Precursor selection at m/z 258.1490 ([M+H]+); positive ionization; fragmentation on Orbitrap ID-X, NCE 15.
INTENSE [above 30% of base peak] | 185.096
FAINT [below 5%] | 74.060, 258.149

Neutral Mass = 257.1416
Candidate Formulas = C16H19NO2 (+0.6 ppm), C9H19N7S (-2.1 ppm), C11H22F3NS (-3.0 ppm), C11H20ClN5 (+3.9 ppm); 8 CHNOPSFCl formulas within 5 ppm
Formula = C16H19NO2
Precursor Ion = C16H20NO2+
Fragments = 185.096 C13H13O+
Groups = amide; benzene ring
Smiles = CCC(=O)NCC=C1CCc2ccc3c(c21)CCO3
